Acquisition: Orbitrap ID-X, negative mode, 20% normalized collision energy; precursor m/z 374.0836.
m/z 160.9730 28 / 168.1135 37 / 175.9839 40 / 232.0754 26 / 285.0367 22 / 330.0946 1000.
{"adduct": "[M-H]-", "formula": "C14H21N3O5S2", "fragments": "330.0946 C13H20N3O3S2-, 175.9839 C5H6NO2S2-, 168.1135 C8H14N3O-", "smiles": "CCNC(=O)CN1CCN(S(=O)(=O)c2cc(C(=O)O)sc2C)CC1"}
